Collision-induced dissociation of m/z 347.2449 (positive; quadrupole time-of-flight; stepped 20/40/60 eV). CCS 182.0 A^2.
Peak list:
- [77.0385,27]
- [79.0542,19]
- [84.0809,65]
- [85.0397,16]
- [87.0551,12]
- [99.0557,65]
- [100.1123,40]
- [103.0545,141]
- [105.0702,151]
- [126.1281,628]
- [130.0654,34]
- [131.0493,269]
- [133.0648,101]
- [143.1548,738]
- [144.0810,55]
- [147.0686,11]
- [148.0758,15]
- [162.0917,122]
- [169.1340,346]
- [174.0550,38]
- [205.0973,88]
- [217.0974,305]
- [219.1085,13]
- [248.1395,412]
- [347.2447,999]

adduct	[M+H]+
formula	C19H30N4O2
smiles	CNC(=O)c1cccc(CCNC(=O)NCCN2CCC(C)CC2)c1
